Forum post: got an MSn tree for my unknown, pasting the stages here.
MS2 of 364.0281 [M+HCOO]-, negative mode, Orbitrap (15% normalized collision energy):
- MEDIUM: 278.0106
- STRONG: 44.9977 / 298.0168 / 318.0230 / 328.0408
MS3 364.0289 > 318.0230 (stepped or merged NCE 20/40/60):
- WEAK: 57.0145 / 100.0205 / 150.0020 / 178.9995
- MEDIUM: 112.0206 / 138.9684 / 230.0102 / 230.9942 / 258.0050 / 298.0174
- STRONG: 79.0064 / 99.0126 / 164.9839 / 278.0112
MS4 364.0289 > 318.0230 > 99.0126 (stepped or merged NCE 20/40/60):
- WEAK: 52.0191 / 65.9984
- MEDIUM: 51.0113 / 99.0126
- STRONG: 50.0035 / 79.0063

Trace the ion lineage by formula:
C14H13F3NO3S2- -(CH2O2)-> C13H11F3NOS2- -(C9H9F2S2)-> C4H2FNO-
FORMULA	C13H12F3NOS2
SMILES	c1sccc1-c1csc(CNC(=O)CCC(F)(F)F)c1
